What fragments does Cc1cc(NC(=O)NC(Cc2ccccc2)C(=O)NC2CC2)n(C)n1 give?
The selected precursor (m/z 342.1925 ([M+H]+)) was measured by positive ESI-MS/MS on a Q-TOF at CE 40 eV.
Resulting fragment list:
204.100 ... 0.39;
152.084 ... 0.44;
147.081 ... 1.00;
138.067 ... 0.49;
120.081 ... 0.87;
103.064 ... 0.58;
91.061 ... 0.76;
91.054 ... 0.33
